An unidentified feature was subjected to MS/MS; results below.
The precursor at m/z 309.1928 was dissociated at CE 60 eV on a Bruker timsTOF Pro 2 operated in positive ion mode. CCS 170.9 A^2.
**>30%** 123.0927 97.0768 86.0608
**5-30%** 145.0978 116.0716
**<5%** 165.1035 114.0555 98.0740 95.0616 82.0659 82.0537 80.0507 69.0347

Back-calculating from [M+H]+, 309.1928 - 1.0073 yields a neutral mass of 308.1855 Da.
Note: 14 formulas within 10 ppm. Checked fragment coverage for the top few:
C12H25FN4O4 -1.5 ppm, 100%
C15H24N4O3 +2.2 ppm, 100%
C9H25N8O2P +5.6 ppm, 100%
Rather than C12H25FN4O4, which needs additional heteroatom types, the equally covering C15H24N4O3 is selected (+2.2 ppm, RDBE 6).
Main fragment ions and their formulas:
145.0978 C6H13N2O2+, loss of C9H12N2O
123.0927 C7H11N2+, loss of C8H14N2O3
116.0716 C5H10NO2+, loss of C10H15N3O
97.0768 C5H9N2+, loss of C10H16N2O3
86.0608 C4H8NO+, loss of C11H17N3O2
82.0659 C5H8N+, loss of C10H17N3O3
69.0347 C4H5O+, loss of C11H20N4O2
Each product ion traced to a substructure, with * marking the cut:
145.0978 *N1CCOC(C(=O)NC)C1
123.0927 *C(C)n1nc(C)cc1C
97.0768 *n1nc(C)cc1C
69.0347 *C(=O)CC(*)C
Formula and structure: C15H24N4O3; CNC(=O)C1CN(C(=O)CC(C)n2nc(C)cc2C)CCO1
